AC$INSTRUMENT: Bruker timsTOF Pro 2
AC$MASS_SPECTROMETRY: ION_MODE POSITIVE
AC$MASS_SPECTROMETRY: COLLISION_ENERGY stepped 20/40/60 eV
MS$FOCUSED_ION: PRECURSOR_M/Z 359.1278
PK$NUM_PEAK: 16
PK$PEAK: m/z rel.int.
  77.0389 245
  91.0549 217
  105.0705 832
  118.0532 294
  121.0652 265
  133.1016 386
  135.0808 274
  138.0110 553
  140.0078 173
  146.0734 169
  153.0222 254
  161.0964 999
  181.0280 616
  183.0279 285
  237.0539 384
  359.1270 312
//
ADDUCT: [M+H]+
NEUTRAL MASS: 358.1197
FORMULA: C18H19ClN4O2
FRAGMENTS: 237.0539 C10H10ClN4O+, 161.0964 C11H13O+, 135.0808 C9H11O+, 133.1016 C10H13+, 105.0705 C8H9+
DIAGNOSTIC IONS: 77.0389 = phenyl
SMILES: Cc1cccc(C)c1OCC(O)Cn1nnc(-c2cccc(Cl)c2)n1
